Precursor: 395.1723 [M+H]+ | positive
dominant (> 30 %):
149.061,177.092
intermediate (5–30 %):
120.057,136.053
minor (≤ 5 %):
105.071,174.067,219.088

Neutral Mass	394.1641
Formula	C21H22N4O4
Fragments	177.092 C11H13O2+; 149.061 C9H9O2+; 120.057 C6H6N3+
Smiles	CCC(NC(=O)CCc1nc(-c2ccccn2)no1)c1ccc2c(c1)OCCO2
Name	N-[1-(2,3-dihydro-1,4-benzodioxin-6-yl)propyl]-3-[3-(pyridin-2-yl)-1,2,4-oxadiazol-5-yl]propanamide
Instrument	Bruker timsTOF Pro 2
Collision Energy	40 eV
Ccs	188.3
